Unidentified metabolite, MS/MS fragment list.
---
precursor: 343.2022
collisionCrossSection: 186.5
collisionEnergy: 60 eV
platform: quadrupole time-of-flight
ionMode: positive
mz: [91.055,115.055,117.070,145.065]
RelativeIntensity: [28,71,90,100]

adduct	[M+H]+
neutral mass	342.1943
precursor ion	C20H27N2O3+
fragments	145.065 C10H9O+; 117.070 C9H9+; 115.055 C9H7+; 91.055 C7H7+
diagnostic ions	91.055 = benzyl/tropylium
formula	C20H26N2O3
rdbe	9
groups	amide, benzene ring, piperidine, morpholine
smiles	c1cc2c(cc1C(=O)N1CCCC(C(=O)N3CCOCC3)C1)CCC2
